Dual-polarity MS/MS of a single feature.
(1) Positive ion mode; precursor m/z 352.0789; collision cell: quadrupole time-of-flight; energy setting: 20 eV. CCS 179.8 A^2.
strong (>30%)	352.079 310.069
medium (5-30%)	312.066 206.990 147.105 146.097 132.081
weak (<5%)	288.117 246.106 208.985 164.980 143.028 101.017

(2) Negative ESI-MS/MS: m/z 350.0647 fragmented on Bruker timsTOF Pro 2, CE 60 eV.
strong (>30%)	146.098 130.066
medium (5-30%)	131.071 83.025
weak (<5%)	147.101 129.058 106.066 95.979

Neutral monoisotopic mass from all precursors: 351.0716 from 352.0789 as [M+H]+; 351.0720 from 350.0647 as [M-H]-.
What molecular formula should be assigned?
C15H17N3O3S2
Major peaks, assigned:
from the [M+H]+ precursor, 310.069 C13H16N3O2S2+; 147.105 C10H13N+; 146.097 C10H12N+; 143.028 C5H7N2OS+; 132.081 C9H10N+
What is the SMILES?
CC(=O)Nc1ncc(S(=O)(=O)N2c3ccccc3CC2(C)C)s1
What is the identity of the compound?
N-{5-[(2,2-dimethyl-2,3-dihydro-1H-indol-1-yl)sulfonyl]-1,3-thiazol-2-yl}acetamide
